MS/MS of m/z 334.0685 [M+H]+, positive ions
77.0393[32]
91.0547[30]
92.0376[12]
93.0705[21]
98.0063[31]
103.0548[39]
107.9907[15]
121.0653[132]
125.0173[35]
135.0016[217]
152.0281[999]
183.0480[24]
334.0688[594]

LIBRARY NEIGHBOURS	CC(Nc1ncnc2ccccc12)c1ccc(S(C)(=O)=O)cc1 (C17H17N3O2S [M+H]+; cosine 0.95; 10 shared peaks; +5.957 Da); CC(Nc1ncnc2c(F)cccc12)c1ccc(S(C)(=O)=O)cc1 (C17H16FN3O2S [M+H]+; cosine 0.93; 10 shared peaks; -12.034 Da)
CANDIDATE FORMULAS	C15H15N3O2S2 (+2.0 ppm), C9H12ClN7O5 (+7.1 ppm), C8H20N3O5PS2 (+9.1 ppm); 85 CHNOPSFCl formulas within 10 ppm
FORMULA	C15H15N3O2S2
PRECURSOR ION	C15H16N3O2S2+
DIAGNOSTIC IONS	91.0547 = benzyl/tropylium, 77.0393 = phenyl
SMILES	CS(=O)(=O)c1ccc(C(C)Nc2ncnc3ccsc23)cc1
INSTRUMENT	Bruker timsTOF Pro 2
COLLISION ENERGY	stepped 20/40/60 eV
CCS	184.3
